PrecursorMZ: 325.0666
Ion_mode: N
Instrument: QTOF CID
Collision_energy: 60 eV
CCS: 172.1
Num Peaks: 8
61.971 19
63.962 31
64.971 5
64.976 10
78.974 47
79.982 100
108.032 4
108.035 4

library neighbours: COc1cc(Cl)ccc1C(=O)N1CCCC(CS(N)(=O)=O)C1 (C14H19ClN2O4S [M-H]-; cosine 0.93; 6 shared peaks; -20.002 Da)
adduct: [M-H]-
formula: C14H15FN2O4S
fragments: 79.982 H2NO2S-, 78.974 HNO2S-, 64.971 HO2S-, 63.962 O2S-, 61.971 NOS-
groups: amide; sulfonamide; benzene ring; furan; aryl fluoride
smiles: C(=O)(NCCCS(N)(=O)=O)c1ccc(-c2ccccc2F)o1
